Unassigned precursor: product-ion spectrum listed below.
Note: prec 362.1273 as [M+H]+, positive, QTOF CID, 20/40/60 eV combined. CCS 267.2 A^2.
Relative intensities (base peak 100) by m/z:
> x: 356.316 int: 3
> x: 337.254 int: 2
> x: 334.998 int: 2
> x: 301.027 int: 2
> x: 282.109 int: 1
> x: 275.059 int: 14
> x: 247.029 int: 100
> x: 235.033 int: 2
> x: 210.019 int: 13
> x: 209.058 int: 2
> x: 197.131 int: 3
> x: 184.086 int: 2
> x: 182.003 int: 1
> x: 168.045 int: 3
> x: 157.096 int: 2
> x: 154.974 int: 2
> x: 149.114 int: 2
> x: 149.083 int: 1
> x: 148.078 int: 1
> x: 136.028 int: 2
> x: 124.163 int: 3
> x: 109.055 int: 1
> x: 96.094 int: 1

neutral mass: 361.1193
precursor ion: C18H21ClN3O3+
fragments: 275.059 C14H12ClN2O2+
formula: C18H20ClN3O3
rdbe: 10
groups: amide, benzene ring, aryl chloride
smiles: CC(C)NC(=O)c1ccc(Cl)cc1NC(=O)c1coc(C2CCC2)n1
